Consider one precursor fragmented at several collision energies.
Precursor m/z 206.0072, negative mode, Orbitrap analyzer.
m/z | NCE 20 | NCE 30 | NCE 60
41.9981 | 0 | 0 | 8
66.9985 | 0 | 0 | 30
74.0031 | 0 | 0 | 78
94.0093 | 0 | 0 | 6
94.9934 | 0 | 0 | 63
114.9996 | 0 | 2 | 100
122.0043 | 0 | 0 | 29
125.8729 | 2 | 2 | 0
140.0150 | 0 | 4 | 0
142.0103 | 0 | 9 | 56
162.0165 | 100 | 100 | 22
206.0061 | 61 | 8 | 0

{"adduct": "[M-H]-", "formula": "C7H4F3NO3", "smiles": "c1(C(F)(F)F)c[nH]c(=O)c(C(=O)O)c1"}
